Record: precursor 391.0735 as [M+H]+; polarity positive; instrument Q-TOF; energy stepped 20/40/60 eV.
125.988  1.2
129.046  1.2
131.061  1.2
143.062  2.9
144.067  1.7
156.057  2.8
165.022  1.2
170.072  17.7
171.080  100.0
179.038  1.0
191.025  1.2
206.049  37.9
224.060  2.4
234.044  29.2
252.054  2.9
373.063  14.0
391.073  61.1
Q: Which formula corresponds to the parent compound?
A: C18H16Cl2N4O2
Q: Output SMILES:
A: COc1ccc(NC(=O)c2nc(-n3nc(C)cc3C)ccc2Cl)cc1Cl
